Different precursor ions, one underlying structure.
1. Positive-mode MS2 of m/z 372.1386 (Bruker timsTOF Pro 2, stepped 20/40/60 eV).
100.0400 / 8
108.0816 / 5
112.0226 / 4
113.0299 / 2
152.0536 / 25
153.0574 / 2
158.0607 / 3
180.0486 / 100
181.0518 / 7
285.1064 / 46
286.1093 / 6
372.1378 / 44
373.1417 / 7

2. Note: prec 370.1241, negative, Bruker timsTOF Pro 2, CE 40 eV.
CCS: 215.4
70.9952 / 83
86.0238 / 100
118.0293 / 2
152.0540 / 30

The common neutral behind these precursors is 371.1313 from 372.1386 as [M+H]+, 371.1314 from 370.1241 as [M-H]-.
Proposed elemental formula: C19H21N3O3S. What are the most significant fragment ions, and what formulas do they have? from the [M+H]+ precursor, 285.1064 C16H17N2OS+, 180.0486 C9H10NOS+, 152.0536 C8H10NS+, 108.0816 C7H10N+, 100.0400 C4H6NO2+. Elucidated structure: Cc1nc(CC2CC2)sc1C(=O)Nc1ccc(CN2CCOC2=O)cc1.
